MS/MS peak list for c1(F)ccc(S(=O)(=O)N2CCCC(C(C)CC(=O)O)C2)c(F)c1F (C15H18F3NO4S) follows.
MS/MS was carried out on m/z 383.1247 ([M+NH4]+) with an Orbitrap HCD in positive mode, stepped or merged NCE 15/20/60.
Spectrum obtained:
strong (>30%): 109.0883 [C7H11N+] 194.9720 [C6H2F3O2S+] 304.0616 [C13H13F3NO2S+] 348.0871 [C15H17F3NO3S+]
medium (5-30%): 67.0539 [C5H7+] 108.0804 [C7H10N+] 147.0049 366.0974 [C15H19F3NO4S+]
